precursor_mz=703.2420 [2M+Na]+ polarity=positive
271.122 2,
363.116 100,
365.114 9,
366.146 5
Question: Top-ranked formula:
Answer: C16H21FN2O3S
Question: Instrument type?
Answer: Bruker timsTOF Pro 2
Question: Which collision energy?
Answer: stepped 20/40/60 eV
Question: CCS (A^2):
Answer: 246.1
